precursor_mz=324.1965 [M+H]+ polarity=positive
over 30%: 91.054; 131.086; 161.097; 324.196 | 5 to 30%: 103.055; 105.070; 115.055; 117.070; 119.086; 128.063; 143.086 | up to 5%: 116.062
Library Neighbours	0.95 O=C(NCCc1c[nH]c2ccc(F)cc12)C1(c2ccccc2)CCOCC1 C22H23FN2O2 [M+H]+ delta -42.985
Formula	C21H25NO2
Fragments	161.097 C11H13O+; 131.086 C10H11+; 117.070 C9H9+; 105.070 C8H9+; 91.054 C7H7+
Smiles	Cc1cccc(CCNC(=O)C2(c3ccccc3)CCOCC2)c1
Instrument	Bruker timsTOF Pro 2
Collision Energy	20/40/60 eV combined
Ccs	171.4
